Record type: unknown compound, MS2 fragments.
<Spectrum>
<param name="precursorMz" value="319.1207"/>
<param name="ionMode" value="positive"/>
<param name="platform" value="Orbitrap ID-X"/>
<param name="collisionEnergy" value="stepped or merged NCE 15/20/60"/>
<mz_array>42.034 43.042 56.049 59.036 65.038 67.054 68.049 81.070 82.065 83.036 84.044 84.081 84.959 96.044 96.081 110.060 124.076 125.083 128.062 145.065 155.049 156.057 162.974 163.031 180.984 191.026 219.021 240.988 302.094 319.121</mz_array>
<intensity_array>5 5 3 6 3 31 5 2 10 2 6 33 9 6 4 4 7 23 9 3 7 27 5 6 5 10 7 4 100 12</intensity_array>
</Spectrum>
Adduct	[M+H]+
Formula	C17H19ClN2O2
Smiles	NC(CNC(=O)COc1ccc(Cl)c2ccccc12)C1CC1
Name	N-(2-amino-2-cyclopropylethyl)-2-[(4-chloronaphthalen-1-yl)oxy]acetamide
